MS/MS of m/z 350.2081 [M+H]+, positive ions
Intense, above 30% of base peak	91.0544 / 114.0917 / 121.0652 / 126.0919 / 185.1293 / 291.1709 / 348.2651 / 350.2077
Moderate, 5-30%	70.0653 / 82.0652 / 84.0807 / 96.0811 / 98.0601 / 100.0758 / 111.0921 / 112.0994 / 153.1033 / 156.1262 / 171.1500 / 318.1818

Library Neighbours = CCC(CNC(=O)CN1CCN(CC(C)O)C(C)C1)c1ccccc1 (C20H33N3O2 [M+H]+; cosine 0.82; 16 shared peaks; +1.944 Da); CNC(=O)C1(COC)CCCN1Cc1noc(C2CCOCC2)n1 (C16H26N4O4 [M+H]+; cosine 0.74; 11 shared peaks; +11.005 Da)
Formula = C18H27N3O4
Precursor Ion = C18H28N3O4+
Fragments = 291.1709 C16H23N2O3+; 185.1293 C9H17N2O2+; 171.1500 C9H19N2O+; 126.0919 C7H12NO+; 121.0652 C8H9O+; 114.0917 C6H12NO+; 91.0544 C7H7+; 82.0652 C5H8N+
Diagnostic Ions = 91.0544 = benzyl/tropylium
Groups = amide; methoxy; tertiary amine; benzene ring; pyrrolidine
Smiles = c1(CNC(=O)CN2CCCC2(COC)C(=O)NC)ccccc1OC
Instrument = Bruker timsTOF Pro 2
Collision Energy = 20/40/60 eV combined
Ccs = 186.2
